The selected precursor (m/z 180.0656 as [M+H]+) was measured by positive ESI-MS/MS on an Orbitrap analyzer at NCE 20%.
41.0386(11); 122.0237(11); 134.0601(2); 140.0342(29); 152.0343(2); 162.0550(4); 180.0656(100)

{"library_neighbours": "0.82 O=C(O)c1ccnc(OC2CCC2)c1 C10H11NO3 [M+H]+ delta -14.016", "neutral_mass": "179.0582", "candidate_formulas": "C9H9NO3 (+0.4 ppm), C7H11F2NS (+1.7 ppm)", "formula": "C9H9NO3", "fragments": "140.0342 C6H6NO3+; 122.0237 C6H4NO2+; 41.0386 C3H5+", "smiles": "O=C(O)c1ccc(=O)n(C2CC2)c1", "name": "1-cyclopropyl-6-oxo-1,6-dihydropyridine-3-carboxylic acid"}
